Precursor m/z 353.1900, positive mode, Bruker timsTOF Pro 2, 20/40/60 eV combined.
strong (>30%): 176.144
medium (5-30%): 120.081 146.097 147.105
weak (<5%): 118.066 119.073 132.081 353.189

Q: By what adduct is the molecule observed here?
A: [M+H]+
Q: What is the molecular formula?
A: C18H28N2O3S
Q: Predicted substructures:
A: amide, sulfone, aniline nitrogen, benzene ring
Q: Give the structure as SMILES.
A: CCC(C)c1ccc(NC(C)C(=O)N(C)C2CCS(=O)(=O)C2)cc1
